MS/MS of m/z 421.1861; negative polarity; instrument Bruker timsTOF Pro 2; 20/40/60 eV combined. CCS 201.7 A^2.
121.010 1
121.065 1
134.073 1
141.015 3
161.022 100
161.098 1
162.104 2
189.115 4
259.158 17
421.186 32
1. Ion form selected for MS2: [M-H]-
2. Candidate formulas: C21H25F3N4O2 (+1.0 ppm), C14H33F2N4O4PS (+1.3 ppm), C16H31F4N2O4P (-5.6 ppm), C18H29ClF2N4O3 (+8.9 ppm); 136 CHNOPSFCl formulas within 10 ppm
3. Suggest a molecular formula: C21H25F3N4O2
4. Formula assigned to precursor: C21H24F3N4O2-
5. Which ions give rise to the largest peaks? 189.115 C10H13N4-, 161.022 C7H4F3O-
6. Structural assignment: CC(C)(Oc1ccc(C(F)(F)F)cc1)C(=O)N1CCCC(c2n[nH]c(C3CC3)n2)C1
